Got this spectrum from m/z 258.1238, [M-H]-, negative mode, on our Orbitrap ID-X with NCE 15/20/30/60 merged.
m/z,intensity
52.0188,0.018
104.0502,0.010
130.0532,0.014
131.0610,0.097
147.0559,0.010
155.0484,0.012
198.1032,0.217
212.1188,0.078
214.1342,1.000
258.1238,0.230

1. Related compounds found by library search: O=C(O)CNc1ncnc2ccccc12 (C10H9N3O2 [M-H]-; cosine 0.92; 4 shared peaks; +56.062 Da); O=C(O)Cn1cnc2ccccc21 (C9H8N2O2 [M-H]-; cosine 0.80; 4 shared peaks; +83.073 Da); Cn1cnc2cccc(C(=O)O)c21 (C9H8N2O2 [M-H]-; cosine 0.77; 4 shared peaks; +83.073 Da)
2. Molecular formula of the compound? C14H17N3O2
3. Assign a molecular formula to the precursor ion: C14H16N3O2-
4. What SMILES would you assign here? CC(C)(C)c1cc(C(=O)O)nn1Cc1cccnc1
